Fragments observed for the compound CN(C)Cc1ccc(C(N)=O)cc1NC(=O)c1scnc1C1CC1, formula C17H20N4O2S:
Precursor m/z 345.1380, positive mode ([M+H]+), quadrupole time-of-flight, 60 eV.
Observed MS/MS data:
strong (>30%): 147.0558 [C8H7N2O+] 97.0113
medium (5-30%): 175.0506 [C9H7N2O2+] 174.1029 [C10H12N3+] 148.0541 124.0220 [C6H6NS+] 106.0656 [C7H8N+] 92.0501 [C6H6N+]
weak (<5%): 152.0168 [C7H6NOS+] 119.0608 [C7H7N2+] 104.0503 [C7H6N+] 80.0504 77.0391 [C6H5+]
CCS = 185.7
